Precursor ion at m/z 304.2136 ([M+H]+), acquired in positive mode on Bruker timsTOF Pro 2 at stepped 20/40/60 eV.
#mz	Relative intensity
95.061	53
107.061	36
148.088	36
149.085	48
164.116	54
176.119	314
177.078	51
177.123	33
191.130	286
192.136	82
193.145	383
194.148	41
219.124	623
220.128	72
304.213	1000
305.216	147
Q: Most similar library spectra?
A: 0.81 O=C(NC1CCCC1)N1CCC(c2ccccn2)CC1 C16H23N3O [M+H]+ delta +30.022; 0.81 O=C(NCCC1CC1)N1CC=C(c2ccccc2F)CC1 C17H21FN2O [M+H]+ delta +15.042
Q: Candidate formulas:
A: C16H25N5O (+1.4 ppm), C14H30N3O2P (-4.1 ppm), C15H30ClN3O (-4.7 ppm), C15H29NO5 (+5.8 ppm), C13H29N5OS (-9.8 ppm); 8 CHNOPSFCl formulas within 10 ppm
Q: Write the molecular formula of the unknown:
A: C16H25N5O
Q: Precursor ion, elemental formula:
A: C16H26N5O+
Q: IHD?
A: 7
Q: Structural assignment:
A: Cc1cc(CNC(=O)NC2CC2(C)C)nc(N2CCCC2)n1
Q: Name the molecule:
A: 3-[(1S)-2,2-dimethylcyclopropyl]-1-{[6-methyl-2-(pyrrolidin-1-yl)pyrimidin-4-yl]methyl}urea
